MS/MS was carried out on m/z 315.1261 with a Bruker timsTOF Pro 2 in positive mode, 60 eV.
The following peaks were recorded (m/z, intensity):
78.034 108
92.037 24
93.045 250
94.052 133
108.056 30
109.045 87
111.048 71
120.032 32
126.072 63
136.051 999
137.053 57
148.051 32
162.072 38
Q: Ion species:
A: [M+H]+
Q: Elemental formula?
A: C16H15FN4O2
Q: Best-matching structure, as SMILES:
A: Cc1ccc(NC(=O)CCn2nc3ccccn3c2=O)cc1F
Q: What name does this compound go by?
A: N-(3-fluoro-4-methylphenyl)-3-{3-oxo-2H,3H-[1,2,4]triazolo[4,3-a]pyridin-2-yl}propanamide
